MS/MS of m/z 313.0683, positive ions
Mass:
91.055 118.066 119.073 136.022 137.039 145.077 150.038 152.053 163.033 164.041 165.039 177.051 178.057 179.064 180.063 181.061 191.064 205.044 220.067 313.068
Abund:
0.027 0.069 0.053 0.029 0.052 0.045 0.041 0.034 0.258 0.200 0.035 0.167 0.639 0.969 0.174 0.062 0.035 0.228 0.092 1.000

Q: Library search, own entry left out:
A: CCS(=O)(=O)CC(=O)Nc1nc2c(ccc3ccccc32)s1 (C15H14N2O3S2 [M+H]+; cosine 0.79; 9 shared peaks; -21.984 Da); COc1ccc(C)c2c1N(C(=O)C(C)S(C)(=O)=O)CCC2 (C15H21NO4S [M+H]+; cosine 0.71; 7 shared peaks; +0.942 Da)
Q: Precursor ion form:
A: [M+H]+
Q: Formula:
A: C13H16N2O3S2
Q: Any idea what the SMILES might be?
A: CCS(=O)(=O)CC(=O)Nc1nc2c(C)ccc(C)c2s1
Q: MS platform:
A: Bruker timsTOF Pro 2
Q: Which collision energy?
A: 20/40/60 eV combined
Q: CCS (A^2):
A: 168.1
